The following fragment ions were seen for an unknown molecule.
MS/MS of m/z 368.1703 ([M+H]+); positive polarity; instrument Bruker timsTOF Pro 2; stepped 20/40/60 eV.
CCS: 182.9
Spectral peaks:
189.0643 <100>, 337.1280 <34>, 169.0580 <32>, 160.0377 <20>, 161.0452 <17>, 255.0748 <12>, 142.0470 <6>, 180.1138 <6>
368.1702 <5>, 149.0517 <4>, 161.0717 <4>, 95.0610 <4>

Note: [M+H]+ assumed; M = 368.1703 - 1.0073 = 367.1630 Da.
My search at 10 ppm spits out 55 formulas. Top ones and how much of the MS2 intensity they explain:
C14H30ClN5S2 -0.3 ppm, 98%
C13H22N9O2P -1.0 ppm, 100%
C17H20F3N5O +2.8 ppm, 100%
C19H21N5O3 -3.9 ppm, 98%
C15H25N7S2 +4.7 ppm, 98%
Tied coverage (C17H20F3N5O / C13H22N9O2P). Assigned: C17H20F3N5O | +2.8 ppm | RDBE 9
Product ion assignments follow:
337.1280 C16H16F3N4O+, loss of methylamine (CH5N)
255.0748 C12H10F3N2O+, loss of C5H11N3
189.0643 C8H8F3N2+, loss of C9H13N3O
180.1138 C9H14N3O+, loss of C8H7F3N2
161.0717 C9H9N2O+, loss of C8H12F3N3
160.0377 C7H5F3N+, loss of C10H16N4O
Substructures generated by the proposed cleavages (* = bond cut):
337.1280 *C(=O)CC(CNCc1ncccc1C(F)(F)F)C(*)c1cnn(C)c1
189.0643 *CNCc1ncccc1C(F)(F)F
180.1138 *C1CC(=O)N(C)C1c1cnn(C)c1
160.0377 *Cc1ncccc1C(F)(F)F
Candidate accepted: CN1C(=O)CC(CNCc2ncccc2C(F)(F)F)C1c1cnn(C)c1, C17H20F3N5O.
